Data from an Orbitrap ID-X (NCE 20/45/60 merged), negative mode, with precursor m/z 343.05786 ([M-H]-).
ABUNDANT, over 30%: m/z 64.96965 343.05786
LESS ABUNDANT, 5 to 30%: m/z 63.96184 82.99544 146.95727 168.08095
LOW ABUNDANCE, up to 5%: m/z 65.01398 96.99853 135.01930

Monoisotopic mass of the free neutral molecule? 344.0653. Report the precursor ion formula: C17H15N2O2S2-. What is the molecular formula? C17H16N2O2S2. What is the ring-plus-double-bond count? 11. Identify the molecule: N-{[2-(3-METHYLPHENYL)PYRIDIN-3-YL]METHYL}THIOPHENE-2-SULFONAMIDE. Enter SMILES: Cc1cccc(-c2ncccc2CNS(=O)(=O)c2cccs2)c1.
